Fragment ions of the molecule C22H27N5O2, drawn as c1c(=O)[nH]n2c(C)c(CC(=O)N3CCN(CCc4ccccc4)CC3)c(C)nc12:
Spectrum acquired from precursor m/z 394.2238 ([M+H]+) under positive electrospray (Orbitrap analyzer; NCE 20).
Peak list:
Strong (over 30%)	394.2237 295.1806 206.0924
Medium (5 to 30%)	269.1648 204.0767 191.1541 126.0660
Weak (up to 5%)	376.2134 273.1350 176.0820
